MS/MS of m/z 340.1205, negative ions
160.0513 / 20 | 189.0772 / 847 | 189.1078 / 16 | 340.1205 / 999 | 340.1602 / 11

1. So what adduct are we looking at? [M-H]-
2. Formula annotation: C17H16FN5O2
3. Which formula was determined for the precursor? C17H15FN5O2-
4. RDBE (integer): 12
5. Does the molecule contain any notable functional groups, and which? urea; benzene ring; pyrazole; pyrimidine; aryl fluoride
6. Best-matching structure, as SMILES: O=C(NCc1ccc(F)cc1)N1CCc2nc3cc[nH]n3c(=O)c2C1
7. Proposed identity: N-(4-fluorobenzyl)-9-oxo-1,5,6,9-tetrahydropyrazolo[1,5-a]pyrido[4,3-d]pyrimidine-7(8H)-carboxamide
8. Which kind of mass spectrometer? Orbitrap ID-X
9. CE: NCE 20%
